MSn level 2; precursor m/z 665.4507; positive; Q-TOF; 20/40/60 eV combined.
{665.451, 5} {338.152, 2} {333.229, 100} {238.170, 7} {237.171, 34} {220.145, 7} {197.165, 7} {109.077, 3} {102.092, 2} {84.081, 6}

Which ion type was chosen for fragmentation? [2M+H]+
Which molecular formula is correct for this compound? C18H28N4O2
Diagnostic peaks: 84.081 = tetrahydropyridinium (piperidine type)
Inferred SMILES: Cc1n[nH]c(C)c1CC(=O)N1CCCC(NC(=O)C2CCCC2)C1
